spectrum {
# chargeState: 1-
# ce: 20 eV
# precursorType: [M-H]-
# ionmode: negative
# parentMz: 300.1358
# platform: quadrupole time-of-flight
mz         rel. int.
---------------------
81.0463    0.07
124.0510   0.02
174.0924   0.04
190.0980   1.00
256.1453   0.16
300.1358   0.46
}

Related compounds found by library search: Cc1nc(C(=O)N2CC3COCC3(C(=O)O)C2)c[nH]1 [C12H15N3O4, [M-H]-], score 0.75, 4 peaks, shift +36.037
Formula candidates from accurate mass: C16H19N3O3 (+1.4 ppm), C10H25Cl2N5O (-1.8 ppm), C13H26ClF2NS (-3.9 ppm), C9H24N3O6P (+9.3 ppm), C14H18F3N3O (+9.6 ppm); 31 CHNOPSFCl formulas within 10 ppm
Neutral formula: C16H19N3O3
What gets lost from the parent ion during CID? CO2 (carbon dioxide) to 256.1453
SMILES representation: Cn1ncc(C(=O)O)c1C(=O)N1CC2C3C=CC(C3)C2(C)C1
